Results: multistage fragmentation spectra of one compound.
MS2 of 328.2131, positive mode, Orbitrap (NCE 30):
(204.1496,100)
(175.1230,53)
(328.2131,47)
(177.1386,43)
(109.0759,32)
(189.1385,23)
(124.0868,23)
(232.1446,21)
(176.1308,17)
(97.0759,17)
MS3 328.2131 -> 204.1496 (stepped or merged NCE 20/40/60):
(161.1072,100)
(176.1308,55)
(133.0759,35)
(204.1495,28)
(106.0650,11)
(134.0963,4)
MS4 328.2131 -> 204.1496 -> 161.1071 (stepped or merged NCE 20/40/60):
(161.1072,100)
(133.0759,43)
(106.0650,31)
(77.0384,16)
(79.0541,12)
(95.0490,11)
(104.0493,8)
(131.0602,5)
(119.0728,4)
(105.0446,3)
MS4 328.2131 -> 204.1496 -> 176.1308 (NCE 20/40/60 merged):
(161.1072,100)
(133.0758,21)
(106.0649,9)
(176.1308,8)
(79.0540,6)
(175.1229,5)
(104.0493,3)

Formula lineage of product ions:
C18H26N5O+ -(C6H8N2O)-> C12H18N3+ -(C2H5N)-> C10H13N2+
C18H26N5O+ -(C6H8N2O)-> C12H18N3+ -(CH2N)-> C11H16N2+
Question: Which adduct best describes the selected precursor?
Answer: [M+H]+
Question: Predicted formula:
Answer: C18H25N5O
Question: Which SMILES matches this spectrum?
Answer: CCN(CC)c1ccc(C=NNC(=O)Cn2nc(C)cc2C)cc1
